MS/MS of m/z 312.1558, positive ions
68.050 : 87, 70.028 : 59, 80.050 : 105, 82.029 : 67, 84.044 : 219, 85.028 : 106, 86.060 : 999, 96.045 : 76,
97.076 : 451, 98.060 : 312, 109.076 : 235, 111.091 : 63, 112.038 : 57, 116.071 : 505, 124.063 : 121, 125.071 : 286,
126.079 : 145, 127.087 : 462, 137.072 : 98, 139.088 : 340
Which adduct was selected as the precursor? [M+H]+. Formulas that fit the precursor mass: C13H27FNO2PS (+0.3 ppm), C14H21N3O5 (+1.3 ppm), C12H23F2N3O2S (+2.0 ppm); 28 CHNOPSFCl formulas within 10 ppm. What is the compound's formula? C14H21N3O5. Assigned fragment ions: 127.087 C6H11N2O+, 116.071 C5H10NO2+, 86.060 C4H8NO+. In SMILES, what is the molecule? Cc1nn(C)c(C)c1OCC(=O)N1CCOCC1CC(=O)O. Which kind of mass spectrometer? Bruker timsTOF Pro 2. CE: 60 eV. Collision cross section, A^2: 169.4.
